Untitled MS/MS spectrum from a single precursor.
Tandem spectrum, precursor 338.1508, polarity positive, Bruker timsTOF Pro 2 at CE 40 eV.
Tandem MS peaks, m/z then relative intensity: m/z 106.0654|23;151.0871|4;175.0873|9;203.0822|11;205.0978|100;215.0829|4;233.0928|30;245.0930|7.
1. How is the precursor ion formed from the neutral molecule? [M+H]+
2. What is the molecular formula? C19H19N3O3
3. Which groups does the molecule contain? amide; lactam; benzene ring; pyridine
4. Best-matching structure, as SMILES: O=C(Nc1cnc2c(c1)COCC2)C1CC(=O)N(c2ccccc2)C1
